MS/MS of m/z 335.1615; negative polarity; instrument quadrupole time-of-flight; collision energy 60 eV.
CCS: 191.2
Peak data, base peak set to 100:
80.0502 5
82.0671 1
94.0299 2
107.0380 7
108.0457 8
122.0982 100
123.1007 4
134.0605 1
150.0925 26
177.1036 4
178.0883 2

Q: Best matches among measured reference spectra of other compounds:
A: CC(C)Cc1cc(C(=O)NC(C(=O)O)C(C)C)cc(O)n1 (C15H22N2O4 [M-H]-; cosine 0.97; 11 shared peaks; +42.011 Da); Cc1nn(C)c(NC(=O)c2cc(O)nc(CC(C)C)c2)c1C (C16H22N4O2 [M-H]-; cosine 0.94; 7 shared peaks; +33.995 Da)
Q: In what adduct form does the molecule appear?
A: [M-H]-
Q: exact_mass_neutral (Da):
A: 336.1685
Q: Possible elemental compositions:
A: C17H24N2O5 (+0.8 ppm), C18H25FN2OS (+4.8 ppm), C20H26ClFO (+9.4 ppm); 40 CHNOPSFCl formulas within 10 ppm
Q: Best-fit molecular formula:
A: C17H24N2O5
Q: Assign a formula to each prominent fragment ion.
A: 150.0925 C9H12NO-; 122.0982 C8H12N-; 108.0457 C6H6NO-
Q: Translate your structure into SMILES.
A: CC(C)Cc1cc(C(=O)NC(C(=O)O)C2CCCOC2)cc(O)n1
